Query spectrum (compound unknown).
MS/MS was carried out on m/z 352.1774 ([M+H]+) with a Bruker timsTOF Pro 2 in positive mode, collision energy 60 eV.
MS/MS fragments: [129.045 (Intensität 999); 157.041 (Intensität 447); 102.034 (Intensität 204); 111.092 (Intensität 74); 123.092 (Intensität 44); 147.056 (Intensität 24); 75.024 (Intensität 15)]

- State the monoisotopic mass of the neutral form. 351.1695
- Assign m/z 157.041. C9H5N2O+
- The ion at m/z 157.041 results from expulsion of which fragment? C10H17N3O
- Formula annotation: C19H21N5O2
- In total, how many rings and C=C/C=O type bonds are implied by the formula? 12
- Contained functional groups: amide, benzene ring, pyrazole
- Title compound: N-[(2R,3S)-2-(1,3,5-trimethyl-1H-pyrazol-4-yl)oxolan-3-yl]quinoxaline-6-carboxamide
- Structure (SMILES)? C1(NC(=O)c2ccc3nccnc3c2)CCOC1c1c(C)nn(C)c1C
